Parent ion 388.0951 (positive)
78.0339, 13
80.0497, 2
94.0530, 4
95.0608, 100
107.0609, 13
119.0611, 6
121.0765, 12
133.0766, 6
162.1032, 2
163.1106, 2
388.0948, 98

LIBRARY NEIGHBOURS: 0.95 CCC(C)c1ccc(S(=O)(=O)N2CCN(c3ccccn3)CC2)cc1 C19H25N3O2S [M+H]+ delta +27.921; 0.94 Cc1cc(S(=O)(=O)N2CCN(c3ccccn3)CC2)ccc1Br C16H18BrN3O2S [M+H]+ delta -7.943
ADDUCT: [M+H]+
NEUTRAL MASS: 387.0864
CANDIDATE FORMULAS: C11H19F5NO6P (+2.1 ppm), C8H18ClF4N7O2S (+2.8 ppm), C16H16F3N3O3S (+3.6 ppm), C10H16ClF6N5O2 (-4.8 ppm), C14H17N3O10 (-9.2 ppm); 162 CHNOPSFCl formulas within 10 ppm
FORMULA: C16H16F3N3O3S
FRAGMENTS: 121.0765 C7H9N2+, 107.0609 C6H7N2+, 95.0608 C5H7N2+, 94.0530 C5H6N2+, 78.0339 C5H4N+
SMILES: c1cccc(OC(F)(F)F)c1S(=O)(=O)N1CCN(c2ccccn2)CC1
INSTRUMENT: Bruker timsTOF Pro 2
COLLISION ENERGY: stepped 20/40/60 eV
CCS: 175.4
